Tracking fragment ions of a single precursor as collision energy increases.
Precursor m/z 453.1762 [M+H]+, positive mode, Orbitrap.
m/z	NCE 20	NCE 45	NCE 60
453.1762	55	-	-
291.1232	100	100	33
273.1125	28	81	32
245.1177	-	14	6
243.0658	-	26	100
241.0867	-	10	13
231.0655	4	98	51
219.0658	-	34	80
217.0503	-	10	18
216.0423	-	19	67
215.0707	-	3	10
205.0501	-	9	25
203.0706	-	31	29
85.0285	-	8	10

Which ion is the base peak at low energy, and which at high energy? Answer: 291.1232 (C16H19O5+) and 243.0658 (C14H11O4+), respectively.
fragments: 291.1232 C16H19O5+; 273.1125 C16H17O4+; 245.1177 C15H17O3+; 243.0658 C14H11O4+; 241.0867 C15H13O3+; 231.0655 C13H11O4+; 219.0658 C12H11O4+; 217.0503 C12H9O4+
formula: C22H28O10
np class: Polyketides / Chromanes
smiles: COc1c2c(cc3oc(C)cc(=O)c13)OC(C(C)(C)OC1OC(CO)C(O)C(O)C1O)C2
name: 5-O-Methylvisammioside
